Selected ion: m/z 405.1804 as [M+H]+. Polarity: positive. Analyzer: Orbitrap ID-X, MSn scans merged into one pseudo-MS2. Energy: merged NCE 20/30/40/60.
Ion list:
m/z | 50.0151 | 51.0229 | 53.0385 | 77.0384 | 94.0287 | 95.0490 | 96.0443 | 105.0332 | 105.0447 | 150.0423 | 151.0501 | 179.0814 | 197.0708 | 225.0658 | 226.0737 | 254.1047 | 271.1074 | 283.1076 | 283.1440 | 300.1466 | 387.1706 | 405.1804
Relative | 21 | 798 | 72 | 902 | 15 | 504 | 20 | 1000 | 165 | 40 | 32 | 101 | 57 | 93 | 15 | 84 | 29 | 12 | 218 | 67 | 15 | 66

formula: C24H24N2O4
smiles: CCOc1cc(NC(=O)c2ccccc2)c(OCC)cc1NC(=O)c1ccccc1
